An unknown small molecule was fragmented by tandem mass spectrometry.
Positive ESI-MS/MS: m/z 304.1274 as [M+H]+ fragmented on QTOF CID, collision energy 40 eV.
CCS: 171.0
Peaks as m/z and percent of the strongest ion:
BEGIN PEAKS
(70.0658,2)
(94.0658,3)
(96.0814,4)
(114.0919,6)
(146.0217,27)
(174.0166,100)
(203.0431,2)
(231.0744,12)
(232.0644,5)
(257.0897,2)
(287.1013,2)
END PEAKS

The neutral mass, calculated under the [M+H]+ assumption, is 304.1274 - 1.0073 = 303.1201 Da.
formula_candidates=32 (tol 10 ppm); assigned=C13H16F3N3O2; error=+2.2 ppm; rdbe=6
With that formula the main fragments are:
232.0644 C12H9FN2O2+, loss of CH8F2N
231.0744 C10H10F3N2O+, loss of C3H7NO
174.0166 C7H3F3NO+, loss of C6H14N2O
146.0217 C6H3F3N+, loss of C7H14N2O2
114.0919 C6H12NO+, loss of C7H5F3N2O
96.0814 C6H10N+, loss of C7H7F3N2O2
Rough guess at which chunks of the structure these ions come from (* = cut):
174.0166 *C(=O)c1ccc(C(F)(F)F)nc1
146.0217 *c1ccc(C(F)(F)F)nc1
Annotation: NCC1CN(C(=O)c2ccc(C(F)(F)F)nc2)CCCO1, C13H16F3N3O2
Without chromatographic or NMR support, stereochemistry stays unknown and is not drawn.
